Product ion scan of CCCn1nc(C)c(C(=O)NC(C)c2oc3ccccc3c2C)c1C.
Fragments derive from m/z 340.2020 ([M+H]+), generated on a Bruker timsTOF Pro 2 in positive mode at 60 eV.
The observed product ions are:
| m/z | rel. int. | ion |
|---|---|---|
| 91.055 | 11 | C7H7+ |
| 95.060 | 5 | C5H7N2+ |
| 97.076 | 100 | C5H9N2+ |
| 115.054 | 4 | C9H7+ |
| 116.062 | 3 | C9H8+ |
| 123.056 | 61 | C6H7N2O+ |
| 129.070 | 3 | C10H9+ |
| 131.050 | 8 | C9H7O+ |
| 131.086 | 5 | C10H11+ |
| 139.123 | 4 | C8H15N2+ |
| 140.082 | 16 | C6H10N3O+ |
| 141.070 | 2 | C11H9+ |
| 144.057 | 6 | C8H6N3+ |
| 159.081 | 12 | C11H11O+ |
